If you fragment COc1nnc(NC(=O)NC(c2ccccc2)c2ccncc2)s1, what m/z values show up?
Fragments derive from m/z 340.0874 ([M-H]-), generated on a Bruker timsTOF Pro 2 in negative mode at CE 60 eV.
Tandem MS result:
strong (>30%): 66.010 72.987 [CHN2S-] 97.982 [C2N3S-]
medium (5-30%): 102.036 [C7H4N-] 114.983 130.009 [C3H4N3OS-]
weak (<5%): 78.036 [C5H4N-] 103.030 [C6H3N2-] 193.077 [C13H9N2-]
